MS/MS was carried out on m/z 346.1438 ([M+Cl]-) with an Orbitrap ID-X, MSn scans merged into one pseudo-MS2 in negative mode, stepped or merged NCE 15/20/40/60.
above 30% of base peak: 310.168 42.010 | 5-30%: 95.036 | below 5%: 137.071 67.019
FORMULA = C17H21N5O
PRECURSOR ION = C17H21ClN5O-
GROUPS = amide, benzene ring, pyrrolidine
SMILES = O=C(N1CCC(c2nn[nH]n2)C1)C1(c2ccccc2)CCCC1
NAME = 5-[1-(1-phenylcyclopentanecarbonyl)pyrrolidin-3-yl]-2H-1,2,3,4-tetrazole
